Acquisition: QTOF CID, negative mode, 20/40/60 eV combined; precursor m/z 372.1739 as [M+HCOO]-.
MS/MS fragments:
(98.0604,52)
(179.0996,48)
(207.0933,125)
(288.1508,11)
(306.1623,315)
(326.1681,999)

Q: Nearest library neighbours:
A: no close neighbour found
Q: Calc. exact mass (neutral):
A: 327.1758
Q: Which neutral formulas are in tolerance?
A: C16H23F2N3O2 (-0.4 ppm), C13H30ClN3O2S (+3.0 ppm), C11H21N9O3 (-3.2 ppm); 29 CHNOPSFCl formulas within 10 ppm
Q: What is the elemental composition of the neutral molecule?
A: C16H23F2N3O2
Q: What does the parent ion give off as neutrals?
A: CH2O2 (formic acid from the adduct) to 326.1681
Q: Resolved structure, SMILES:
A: CN(C)Cc1cc(CNC(=O)N2CC(F)CC2CO)ccc1F
